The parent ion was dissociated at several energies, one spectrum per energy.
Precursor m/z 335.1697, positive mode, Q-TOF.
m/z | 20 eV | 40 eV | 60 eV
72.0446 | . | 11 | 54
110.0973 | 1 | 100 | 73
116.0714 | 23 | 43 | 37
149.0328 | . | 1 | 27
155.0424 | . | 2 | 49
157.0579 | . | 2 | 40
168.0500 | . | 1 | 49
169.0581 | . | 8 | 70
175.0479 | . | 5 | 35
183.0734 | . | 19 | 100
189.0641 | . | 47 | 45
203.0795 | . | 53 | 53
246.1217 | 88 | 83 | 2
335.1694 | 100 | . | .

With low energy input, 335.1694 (C14H22F3N4O2+) is the prominent product ion; with high energy input, 183.0734 (C9H9F2N2+) is.
Which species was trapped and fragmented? [M+H]+
Key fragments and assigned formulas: 246.1217 C11H15F3N3+; 203.0795 C9H10F3N2+; 189.0641 C8H8F3N2+; 183.0734 C9H9F2N2+; 175.0479 C7H6F3N2+; 149.0328 C5H4F3N2+; 116.0714 C5H10NO2+; 110.0973 C7H12N+
Give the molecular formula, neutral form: C14H21F3N4O2
Structure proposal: CN(C)C(=O)OCCN1CCC(c2nc(C(F)(F)F)c[nH]2)CC1
